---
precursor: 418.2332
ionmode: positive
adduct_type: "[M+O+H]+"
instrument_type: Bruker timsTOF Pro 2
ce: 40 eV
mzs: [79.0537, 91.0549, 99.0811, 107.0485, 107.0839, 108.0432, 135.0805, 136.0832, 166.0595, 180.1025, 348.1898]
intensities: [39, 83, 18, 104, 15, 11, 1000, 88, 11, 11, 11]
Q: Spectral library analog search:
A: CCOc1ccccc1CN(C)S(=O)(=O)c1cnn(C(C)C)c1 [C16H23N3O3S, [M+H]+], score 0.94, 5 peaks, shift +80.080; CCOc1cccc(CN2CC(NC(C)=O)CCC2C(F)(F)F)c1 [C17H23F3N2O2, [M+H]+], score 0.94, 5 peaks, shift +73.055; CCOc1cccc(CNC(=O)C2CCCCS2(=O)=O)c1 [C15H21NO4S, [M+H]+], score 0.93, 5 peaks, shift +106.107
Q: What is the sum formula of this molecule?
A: C22H31N3O4
Q: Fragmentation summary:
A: 135.0805 C9H11O+; 107.0485 C7H7O+; 91.0549 C7H7+; 79.0537 C6H7+
Q: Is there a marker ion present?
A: 91.0549 = benzyl/tropylium
Q: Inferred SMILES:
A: CCOc1cccc(CN2CCC(OCC)(c3nc(C4CCCO4)no3)CC2)c1
